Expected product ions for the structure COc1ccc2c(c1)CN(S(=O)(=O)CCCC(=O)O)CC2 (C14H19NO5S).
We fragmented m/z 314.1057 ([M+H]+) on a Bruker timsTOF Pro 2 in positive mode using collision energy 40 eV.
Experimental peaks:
Peak m/z:
69.0354 87.0434 91.0551 115.0537 117.0688 135.0787 135.0841 160.0760 162.0926 164.1073 182.0749 187.1091
rel_int:
0.27 0.62 1.00 0.32 0.26 0.23 0.43 0.31 0.45 0.44 0.26 0.27
assignment:
- [C4H7O2+] [C7H7+] [C9H7+] [C9H9+] [C9H11O+] - [C10H10NO+] [C10H12NO+] [C10H14NO+] - -
